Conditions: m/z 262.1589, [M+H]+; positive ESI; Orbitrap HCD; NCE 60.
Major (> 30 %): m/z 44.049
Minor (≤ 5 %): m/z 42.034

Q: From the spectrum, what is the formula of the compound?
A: C19H19N
Q: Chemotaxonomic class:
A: Benzenoids / Dibenzocycloheptenes
Q: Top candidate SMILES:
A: CN1CCC2=C(C1)c1ccccc1Cc1ccccc12
Q: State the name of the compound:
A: Setiptiline
